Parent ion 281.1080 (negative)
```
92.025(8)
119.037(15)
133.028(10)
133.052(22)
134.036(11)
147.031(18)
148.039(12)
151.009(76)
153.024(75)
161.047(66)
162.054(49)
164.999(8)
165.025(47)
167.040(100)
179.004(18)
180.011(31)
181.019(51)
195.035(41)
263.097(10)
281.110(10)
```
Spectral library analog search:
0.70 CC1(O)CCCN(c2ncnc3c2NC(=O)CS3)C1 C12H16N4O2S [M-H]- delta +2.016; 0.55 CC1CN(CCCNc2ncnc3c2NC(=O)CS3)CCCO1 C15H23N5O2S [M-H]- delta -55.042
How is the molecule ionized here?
[M-H]-
Formulas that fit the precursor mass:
C12H18N4O2S (+0.8 ppm), C7H19ClN8S (+3.8 ppm), C9H17ClF2N6 (-6.6 ppm), C19H19Cl (-8.0 ppm), C8H18N4O7 (-8.1 ppm); 26 CHNOPSFCl formulas within 10 ppm
Chemical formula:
C12H18N4O2S
Product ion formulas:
181.019 C6H5N4OS-, 167.040 C6H7N4S-, 161.047 C7H5N4O-, 153.024 C5H5N4S-, 151.009 C5H3N4S-
Structure, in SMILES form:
CCC(O)(CC)CNc1ncnc2c1NC(=O)CS2
Which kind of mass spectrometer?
Bruker timsTOF Pro 2
Which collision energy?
40 eV
CCS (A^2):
167.7
